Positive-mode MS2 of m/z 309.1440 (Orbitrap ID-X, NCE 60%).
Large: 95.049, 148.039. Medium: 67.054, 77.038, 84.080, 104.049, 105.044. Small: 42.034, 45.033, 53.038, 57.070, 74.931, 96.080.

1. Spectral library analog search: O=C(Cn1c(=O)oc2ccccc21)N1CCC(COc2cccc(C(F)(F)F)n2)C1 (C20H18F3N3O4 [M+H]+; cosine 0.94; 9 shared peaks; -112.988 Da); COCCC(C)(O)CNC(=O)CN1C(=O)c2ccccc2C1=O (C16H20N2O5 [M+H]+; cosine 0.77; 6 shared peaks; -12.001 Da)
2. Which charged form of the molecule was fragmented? [M+H]+
3. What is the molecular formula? C15H20N2O5
4. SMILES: COCCC(C)(O)CNC(=O)Cn1c(=O)oc2ccccc21
